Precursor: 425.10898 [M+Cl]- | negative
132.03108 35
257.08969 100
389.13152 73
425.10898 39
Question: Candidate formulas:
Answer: C15H18N8O5 (-1.1 ppm), C16H24F5O3P (+3.2 ppm), C10H21F3N8O3S (-3.5 ppm); 66 CHNOPSFCl formulas within 5 ppm
Question: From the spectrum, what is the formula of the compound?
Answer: C15H18N8O5
Question: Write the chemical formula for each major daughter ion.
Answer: 389.13152 C15H17N8O5-, 132.03108 C5H2N5-
Question: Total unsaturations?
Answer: 11
Question: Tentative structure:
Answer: CNC(=O)c1cnn(-c2nc(N)c3ncn(C4OC(CO)C(O)C4O)c3n2)c1
Question: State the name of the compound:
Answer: Regadenoson
Question: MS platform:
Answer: Orbitrap ID-X
Question: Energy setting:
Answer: merged NCE 20/30/60
